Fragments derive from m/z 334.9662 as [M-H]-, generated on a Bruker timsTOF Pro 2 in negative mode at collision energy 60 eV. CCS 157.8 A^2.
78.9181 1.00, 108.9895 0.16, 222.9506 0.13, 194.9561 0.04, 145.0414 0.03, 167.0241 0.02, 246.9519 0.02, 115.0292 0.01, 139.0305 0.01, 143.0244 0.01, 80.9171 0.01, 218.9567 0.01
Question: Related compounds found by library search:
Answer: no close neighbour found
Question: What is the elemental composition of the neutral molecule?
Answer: C11H8BrF3N2O2
Question: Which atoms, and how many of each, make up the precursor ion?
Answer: C11H7BrF3N2O2-
Question: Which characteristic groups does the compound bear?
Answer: amide; lactam; benzene ring; trifluoromethyl; aryl bromide
Question: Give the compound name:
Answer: 6-bromo-4-(3,3,3-trifluoropropanoyl)-1,2,3,4-tetrahydroquinoxalin-2-one
Question: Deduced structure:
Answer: O=C1CN(C(=O)CC(F)(F)F)c2cc(Br)ccc2N1
